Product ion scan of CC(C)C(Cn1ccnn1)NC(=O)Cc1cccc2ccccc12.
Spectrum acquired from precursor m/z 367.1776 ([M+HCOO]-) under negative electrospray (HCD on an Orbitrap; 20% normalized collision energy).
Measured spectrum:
44.9976 = 100
68.0248 = 15 C2H2N3-
141.0704 = 52 C11H9-
321.1722 = 96 C19H21N4O-
